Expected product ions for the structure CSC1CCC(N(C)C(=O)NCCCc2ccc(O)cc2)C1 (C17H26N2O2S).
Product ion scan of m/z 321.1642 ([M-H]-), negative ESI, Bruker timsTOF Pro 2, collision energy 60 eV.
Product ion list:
106.0417(11) C7H6O-,
119.0503(100) C8H7O-,
150.0938(12) C9H12NO-
Collision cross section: 196.1
